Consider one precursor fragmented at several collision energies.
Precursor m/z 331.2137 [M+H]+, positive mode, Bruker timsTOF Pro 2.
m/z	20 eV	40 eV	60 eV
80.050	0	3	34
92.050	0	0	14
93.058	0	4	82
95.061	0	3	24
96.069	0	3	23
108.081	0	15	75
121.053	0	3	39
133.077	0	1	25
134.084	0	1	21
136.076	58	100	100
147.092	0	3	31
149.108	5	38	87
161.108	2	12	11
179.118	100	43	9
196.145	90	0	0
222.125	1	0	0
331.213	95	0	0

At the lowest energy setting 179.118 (C10H15N2O+) is the base peak; at the highest, 136.076 (C8H10NO+) is.
fragments: 196.145 C10H18N3O+; 179.118 C10H15N2O+; 161.108 C10H13N2+; 149.108 C9H13N2+; 147.092 C9H11N2+; 136.076 C8H10NO+; 134.084 C8H10N2+; 133.077 C8H9N2+
formula: C18H26N4O2
smiles: CC(C)c1[nH]ccc1C(=O)NC(c1nccn1C)C1CCOCC1
